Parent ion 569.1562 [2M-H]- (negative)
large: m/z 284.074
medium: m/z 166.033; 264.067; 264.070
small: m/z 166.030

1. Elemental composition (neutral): C13H13F2NO4
2. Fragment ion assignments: 284.074 C13H12F2NO4-
3. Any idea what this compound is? (1s,3s)-3-[2-(2,4-difluorophenoxy)acetamido]cyclobutane-1-carboxylic acid
4. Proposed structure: C(=O)(COc1ccc(F)cc1F)NC1CC(C(=O)O)C1
5. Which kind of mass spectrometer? Bruker timsTOF Pro 2
6. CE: 20 eV
7. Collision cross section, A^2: 226.3
